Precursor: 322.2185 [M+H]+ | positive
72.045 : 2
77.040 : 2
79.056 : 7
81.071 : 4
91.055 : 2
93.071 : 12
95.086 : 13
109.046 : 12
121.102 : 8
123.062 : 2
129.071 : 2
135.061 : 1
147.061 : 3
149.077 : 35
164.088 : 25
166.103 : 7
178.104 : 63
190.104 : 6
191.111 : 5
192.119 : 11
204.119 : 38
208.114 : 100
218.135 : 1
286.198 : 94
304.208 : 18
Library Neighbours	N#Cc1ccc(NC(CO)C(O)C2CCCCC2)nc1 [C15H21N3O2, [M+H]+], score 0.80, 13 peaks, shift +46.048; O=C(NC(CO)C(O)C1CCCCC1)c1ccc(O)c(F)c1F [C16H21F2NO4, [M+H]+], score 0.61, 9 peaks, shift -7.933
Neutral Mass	321.2104
Formula	C19H28FNO2
Fragments	286.198 C19H25FN+; 208.114 C12H15FNO+; 204.119 C13H15FN+; 178.104 C11H13FN+; 149.077 C10H10F+
Neutral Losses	H4O2 (two waters) to 286.198
Rdbe	6
Smiles	c1cccc(C2CCN(CC(O)CC3(O)CCCCC3)C2)c1F
Instrument	Bruker timsTOF Pro 2
Collision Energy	40 eV
Ccs	182.7
